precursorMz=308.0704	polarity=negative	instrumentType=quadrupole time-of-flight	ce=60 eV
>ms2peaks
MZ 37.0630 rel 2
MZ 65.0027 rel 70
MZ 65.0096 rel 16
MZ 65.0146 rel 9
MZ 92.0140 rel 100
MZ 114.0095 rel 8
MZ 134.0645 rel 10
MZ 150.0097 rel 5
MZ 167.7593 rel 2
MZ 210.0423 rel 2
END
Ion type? [M-H]-. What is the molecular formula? C13H15N3O4S. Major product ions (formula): 134.0645 C5H12NOS-, 92.0140 C5H2NO-, 65.0027 C4HO-. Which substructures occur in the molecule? lactam, nitrile, sulfonamide, piperazine, furan. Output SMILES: N#Cc1ccc(S(=O)(=O)N2CC(=O)NC3CCCCC32)o1.
